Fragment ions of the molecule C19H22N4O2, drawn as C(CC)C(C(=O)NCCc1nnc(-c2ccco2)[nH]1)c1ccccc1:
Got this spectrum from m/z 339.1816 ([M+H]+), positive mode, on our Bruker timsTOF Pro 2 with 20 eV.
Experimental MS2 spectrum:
- High [above 30% of base peak]: 179.0932 [C8H11N4O+] / 339.1822 [C19H23N4O2+]
- Mid [5-30%]: 91.0551 [C7H7+] / 133.1019 [C10H13+] / 162.0672 [C8H8N3O+] / 321.1724 [C19H21N4O+]
- Low [below 5%]: 189.0775 [C9H9N4O+]
Ion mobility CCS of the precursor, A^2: 184.1
